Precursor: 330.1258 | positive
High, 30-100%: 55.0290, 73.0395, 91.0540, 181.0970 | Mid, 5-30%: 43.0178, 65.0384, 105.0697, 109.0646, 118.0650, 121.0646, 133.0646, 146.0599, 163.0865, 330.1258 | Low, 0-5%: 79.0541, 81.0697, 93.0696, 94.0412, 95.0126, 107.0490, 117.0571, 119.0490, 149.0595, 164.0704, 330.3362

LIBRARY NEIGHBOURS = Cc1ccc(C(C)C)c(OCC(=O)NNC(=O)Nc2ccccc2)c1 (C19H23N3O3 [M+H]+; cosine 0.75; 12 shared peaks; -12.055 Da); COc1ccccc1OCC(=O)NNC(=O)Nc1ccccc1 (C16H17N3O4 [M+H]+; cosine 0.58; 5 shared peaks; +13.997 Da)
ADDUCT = [M+H]+
NEUTRAL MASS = 329.1198
CANDIDATE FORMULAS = C10H22ClFN5O2P (+0.5 ppm), C15H21FNO4P (-2.1 ppm), C17H19N3O2S (-3.9 ppm), C9H21ClFN7OS (-4.7 ppm), C14H20ClF4NO (+4.8 ppm); 28 CHNOPSFCl formulas within 5 ppm
FORMULA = C17H19N3O2S
NAME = 2-{[(3-methylphenyl)oxy]acetyl}-N-(phenylmethyl)hydrazinecarbothioamide
SMILES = Cc1cccc(OCC(=O)NNC(=S)NCc2ccccc2)c1
INSTRUMENT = Orbitrap ID-X, MSn scans merged into one pseudo-MS2
COLLISION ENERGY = merged NCE 15/20/40/60
